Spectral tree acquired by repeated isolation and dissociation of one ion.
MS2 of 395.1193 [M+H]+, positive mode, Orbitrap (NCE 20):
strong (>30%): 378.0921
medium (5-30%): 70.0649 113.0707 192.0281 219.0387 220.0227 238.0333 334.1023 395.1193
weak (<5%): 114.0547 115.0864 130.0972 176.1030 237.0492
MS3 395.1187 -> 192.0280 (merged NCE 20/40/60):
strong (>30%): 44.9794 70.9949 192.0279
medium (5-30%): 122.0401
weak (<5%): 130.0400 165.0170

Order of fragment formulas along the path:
C17H20FN4O4S+ -(C7H13N3O4)-> C10H7FNS+
- Formula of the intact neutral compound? C17H19FN4O4S
- SMILES: c1(-c2nc(CC(=O)NC(CCCNC(N)=O)C(=O)O)cs2)ccccc1F
